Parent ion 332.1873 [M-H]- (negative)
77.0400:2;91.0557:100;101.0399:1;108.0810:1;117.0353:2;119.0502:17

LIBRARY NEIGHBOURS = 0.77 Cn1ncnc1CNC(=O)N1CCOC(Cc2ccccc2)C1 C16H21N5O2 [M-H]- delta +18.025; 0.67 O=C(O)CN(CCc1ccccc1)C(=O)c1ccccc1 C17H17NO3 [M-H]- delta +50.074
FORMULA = C19H27NO4
PRECURSOR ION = C19H26NO4-
NAME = N-[(1R,3R)-3-ethoxy-7-oxaspiro[3.5]nonan-1-yl]-2-[2-(hydroxymethyl)phenyl]acetamide
SMILES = CCOC1CC(NC(=O)Cc2ccccc2CO)C12CCOCC2
INSTRUMENT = Bruker timsTOF Pro 2
COLLISION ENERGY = 60 eV
CCS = 180.5
